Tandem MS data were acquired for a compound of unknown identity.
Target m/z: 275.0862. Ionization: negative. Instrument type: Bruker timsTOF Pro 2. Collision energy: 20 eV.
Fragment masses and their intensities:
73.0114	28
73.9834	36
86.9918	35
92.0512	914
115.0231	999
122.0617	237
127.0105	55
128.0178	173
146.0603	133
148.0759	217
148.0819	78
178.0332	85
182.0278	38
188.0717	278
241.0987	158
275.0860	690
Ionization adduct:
[M-H]-
Composition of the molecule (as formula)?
C14H16N2O2S
Predicted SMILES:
Cc1cc(CSC(C)C(=O)Nc2ccccc2)on1
